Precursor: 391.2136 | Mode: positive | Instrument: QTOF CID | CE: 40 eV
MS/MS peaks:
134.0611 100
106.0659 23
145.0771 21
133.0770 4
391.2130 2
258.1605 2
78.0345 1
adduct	[M+H]+
formula	C23H26N4O2
smiles	O=C(CCc1ccccn1)NC1CC(Cn2ccnc2-c2ccccc2)CC1O
